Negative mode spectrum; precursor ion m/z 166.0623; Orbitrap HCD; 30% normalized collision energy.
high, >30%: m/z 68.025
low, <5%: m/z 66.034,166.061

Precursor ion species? [M-H]-. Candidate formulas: C7H9N3O2 (+0.6 ppm). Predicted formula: C7H9N3O2. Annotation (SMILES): O=C(O)C1CC(n2ccnn2)C1.
